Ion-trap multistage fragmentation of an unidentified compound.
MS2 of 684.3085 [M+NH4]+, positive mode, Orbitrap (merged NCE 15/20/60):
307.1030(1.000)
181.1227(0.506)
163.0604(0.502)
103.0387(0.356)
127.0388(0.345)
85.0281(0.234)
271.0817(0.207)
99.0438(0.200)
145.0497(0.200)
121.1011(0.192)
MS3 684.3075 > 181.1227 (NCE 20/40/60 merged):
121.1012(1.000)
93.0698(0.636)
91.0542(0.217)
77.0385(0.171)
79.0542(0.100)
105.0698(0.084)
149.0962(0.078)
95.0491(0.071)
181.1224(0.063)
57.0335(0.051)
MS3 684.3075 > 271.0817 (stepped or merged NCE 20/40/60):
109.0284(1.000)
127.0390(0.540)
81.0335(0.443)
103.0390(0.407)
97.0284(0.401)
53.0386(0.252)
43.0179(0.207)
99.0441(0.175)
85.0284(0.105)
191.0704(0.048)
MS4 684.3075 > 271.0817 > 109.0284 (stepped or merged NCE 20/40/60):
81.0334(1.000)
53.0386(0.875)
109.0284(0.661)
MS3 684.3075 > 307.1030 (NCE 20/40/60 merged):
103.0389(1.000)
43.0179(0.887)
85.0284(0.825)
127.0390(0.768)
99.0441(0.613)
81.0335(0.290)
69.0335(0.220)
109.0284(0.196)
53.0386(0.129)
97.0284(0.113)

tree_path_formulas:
C29H50NO17+ -(C18H33NO15)-> C11H17O2+
C29H50NO17+ -(C17H35NO10)-> C12H15O7+ -(C6H10O5)-> C6H5O2+
C29H50NO17+ -(C17H31NO8)-> C12H19O9+
FORMULA	C29H46O17
CLASS	Saccharolipids
SMILES	OC1C(OC(C)(C=C)CCC=C(C)C(=O)OC)OC(COC(=O)CC(C)(O)CC(=O)O)C(OC2OC(CO)C(O)C(O)C2O)C1O
